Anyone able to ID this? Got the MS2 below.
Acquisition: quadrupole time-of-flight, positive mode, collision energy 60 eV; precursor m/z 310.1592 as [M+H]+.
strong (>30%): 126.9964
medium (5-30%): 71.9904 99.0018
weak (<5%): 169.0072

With [M+H]+ as the ion type, we get M = 310.1592 - 1.0073 = 309.1519.
Only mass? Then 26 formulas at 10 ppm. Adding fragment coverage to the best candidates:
C15H23N3O2S +2.7 ppm, 100%
C13H28NO3PS -2.7 ppm, 100%
C14H28ClNO2S -3.2 ppm, 100%
C10H24ClN7S +5.4 ppm, 100%
The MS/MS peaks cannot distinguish C15H23N3O2S from C10H24ClN7S. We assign C15H23N3O2S (+2.7 ppm error, RDBE 6).
What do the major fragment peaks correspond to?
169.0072 C6H5N2O2S+, loss of C9H19N
126.9964 C4H3N2OS+, loss of C11H21NO
99.0018 C3H3N2S+, loss of C12H21NO2
Cleaved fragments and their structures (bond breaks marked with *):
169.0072 *C(=O)c1csc(NC(C)=O)n1
99.0018 *Nc1nc(*)cs1
Structure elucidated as CCCC1CCCN(C(=O)c2csc(NC(C)=O)n2)CC1; its formula is C15H23N3O2S.
